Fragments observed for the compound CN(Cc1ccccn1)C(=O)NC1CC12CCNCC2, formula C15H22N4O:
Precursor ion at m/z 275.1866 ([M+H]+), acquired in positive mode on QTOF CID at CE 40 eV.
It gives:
#Peak m/z  RelativeIntensity  annotation
80.0500  26  C5H6N+
81.0701  3  C6H9+
82.0655  2  C5H8N+
92.0499  68  C6H6N+
110.0605  3  C6H8NO+
110.0971  21  C7H12N+
123.0922  100  C7H11N2+
124.0769  2  C7H10NO+
149.0715  13  C8H9N2O+
153.1029  36  C8H13N2O+
